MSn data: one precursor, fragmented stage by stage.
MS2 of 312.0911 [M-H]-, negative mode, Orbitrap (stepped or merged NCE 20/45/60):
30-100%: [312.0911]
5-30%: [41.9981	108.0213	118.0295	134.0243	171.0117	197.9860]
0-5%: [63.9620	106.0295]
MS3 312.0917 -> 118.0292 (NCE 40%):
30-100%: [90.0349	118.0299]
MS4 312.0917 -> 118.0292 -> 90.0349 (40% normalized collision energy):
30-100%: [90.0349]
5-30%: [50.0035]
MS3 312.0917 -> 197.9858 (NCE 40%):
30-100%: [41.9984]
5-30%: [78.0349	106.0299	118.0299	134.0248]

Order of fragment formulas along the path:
C14H18NO5S- -(C7H14O)-> C7H4NO4S-
formula	C14H19NO5S
smiles	COc1ccc(S(=O)(=O)NC(=O)C(C)OCC2CC2)cc1
